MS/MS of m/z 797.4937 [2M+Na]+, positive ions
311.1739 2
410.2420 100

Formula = C22H33N3O3
Fragments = 410.2420 C22H33N3NaO3+
Groups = amide, methoxy, urea, benzene ring, piperidine
Smiles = COc1cccc2c1CCN(C(=O)C1CCCN(C(=O)NCC(C)C)C1)CC2
Instrument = Bruker timsTOF Pro 2
Collision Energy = stepped 20/40/60 eV
Ccs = 274.1
